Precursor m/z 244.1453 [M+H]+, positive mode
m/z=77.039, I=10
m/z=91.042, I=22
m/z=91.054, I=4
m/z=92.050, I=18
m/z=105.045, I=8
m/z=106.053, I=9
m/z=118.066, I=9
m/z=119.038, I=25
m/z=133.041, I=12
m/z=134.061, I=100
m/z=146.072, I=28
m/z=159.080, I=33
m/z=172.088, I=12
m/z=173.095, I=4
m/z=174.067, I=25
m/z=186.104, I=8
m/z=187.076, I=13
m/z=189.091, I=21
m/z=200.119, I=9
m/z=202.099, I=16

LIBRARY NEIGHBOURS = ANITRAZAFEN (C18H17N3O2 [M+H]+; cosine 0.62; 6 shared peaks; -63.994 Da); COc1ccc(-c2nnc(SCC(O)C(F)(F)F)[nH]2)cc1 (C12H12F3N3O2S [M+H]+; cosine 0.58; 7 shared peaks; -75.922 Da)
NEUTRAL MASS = 243.1372
CANDIDATE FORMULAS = C11H18FN3O2 (-1.2 ppm), C14H17N3O (+3.5 ppm), C13H22ClNO (-4.0 ppm), C7H14FN9 (+9.9 ppm); 8 CHNOPSFCl formulas within 10 ppm
FORMULA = C14H17N3O
PRECURSOR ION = C14H18N3O+
DIAGNOSTIC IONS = 77.039 = phenyl
RDBE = 8
NAME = 3-(4-methoxyphenyl)-5H,6H,7H,8H,9H-[1,2,4]triazolo[4,3-a]azepine
SMILES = c1(-c2ccc(OC)cc2)nnc2n1CCCCC2
INSTRUMENT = Bruker timsTOF Pro 2
COLLISION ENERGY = 60 eV
CCS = 155.4
